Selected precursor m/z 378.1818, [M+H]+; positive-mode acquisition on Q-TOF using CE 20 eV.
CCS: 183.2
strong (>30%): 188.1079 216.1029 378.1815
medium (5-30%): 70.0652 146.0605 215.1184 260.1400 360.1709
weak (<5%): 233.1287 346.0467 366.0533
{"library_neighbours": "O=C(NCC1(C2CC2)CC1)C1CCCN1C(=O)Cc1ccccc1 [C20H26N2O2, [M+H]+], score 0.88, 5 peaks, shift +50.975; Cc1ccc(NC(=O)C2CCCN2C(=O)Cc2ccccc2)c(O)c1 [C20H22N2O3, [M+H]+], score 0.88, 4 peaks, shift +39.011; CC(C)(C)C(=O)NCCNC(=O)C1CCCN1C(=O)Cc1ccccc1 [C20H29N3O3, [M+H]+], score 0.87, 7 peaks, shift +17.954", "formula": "C22H23N3O3", "fragments": "360.1709 C22H22N3O2+; 216.1029 C13H14NO2+; 215.1184 C13H15N2O+; 188.1079 C12H14NO+; 70.0652 C4H8N+", "smiles": "O=C(NCCc1nc2ccccc2o1)C1CCCN1C(=O)Cc1ccccc1"}
